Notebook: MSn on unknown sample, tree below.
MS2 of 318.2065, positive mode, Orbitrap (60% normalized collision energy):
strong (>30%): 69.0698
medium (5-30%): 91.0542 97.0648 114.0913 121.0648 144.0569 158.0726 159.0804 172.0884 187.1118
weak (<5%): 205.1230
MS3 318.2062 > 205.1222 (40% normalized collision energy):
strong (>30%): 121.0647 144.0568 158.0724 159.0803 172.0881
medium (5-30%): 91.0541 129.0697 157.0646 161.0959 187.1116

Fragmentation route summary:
C19H28NO3+ -(C6H11NO)-> C13H17O2+
{"adduct": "[M+H]+", "formula": "C19H27NO3", "smiles": "COc1ccccc1C1(CNC(=O)C2CCCC2)CCOCC1"}
